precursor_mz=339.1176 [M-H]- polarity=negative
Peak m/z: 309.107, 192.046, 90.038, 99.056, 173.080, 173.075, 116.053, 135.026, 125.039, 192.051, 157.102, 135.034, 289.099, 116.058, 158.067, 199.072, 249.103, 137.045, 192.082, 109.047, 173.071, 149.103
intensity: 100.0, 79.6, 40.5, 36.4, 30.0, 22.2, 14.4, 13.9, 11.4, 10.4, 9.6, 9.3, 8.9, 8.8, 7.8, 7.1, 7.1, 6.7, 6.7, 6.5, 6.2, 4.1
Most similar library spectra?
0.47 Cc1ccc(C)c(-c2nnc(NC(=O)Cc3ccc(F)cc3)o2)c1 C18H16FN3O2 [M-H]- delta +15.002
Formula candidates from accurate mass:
C11H22ClFN6OS (+0.1 ppm), C16H21FN2O3S (-2.4 ppm), C12H22F5O3P (+6.5 ppm); 70 CHNOPSFCl formulas within 10 ppm
Elemental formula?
C16H21FN2O3S
Formula, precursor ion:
C16H20FN2O3S-
Main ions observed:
309.107 C15H18FN2O2S-, 99.056 C4H7N2O-, 90.038 C3H8NS-
Losses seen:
CH2O (formaldehyde) to 309.107
What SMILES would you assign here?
C1CCSCCN1C(=O)C(CO)NC(=O)Cc1ccc(F)cc1
MS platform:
Bruker timsTOF Pro 2
Which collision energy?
20/40/60 eV combined
CCS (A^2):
184.6
